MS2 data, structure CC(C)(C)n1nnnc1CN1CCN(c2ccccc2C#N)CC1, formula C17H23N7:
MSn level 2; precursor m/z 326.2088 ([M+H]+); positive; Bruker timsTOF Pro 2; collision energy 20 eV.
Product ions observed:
strong (>30%): 200.119
medium (5-30%): 270.147 157.077
weak (<5%): 326.210
Collision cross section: 184.1
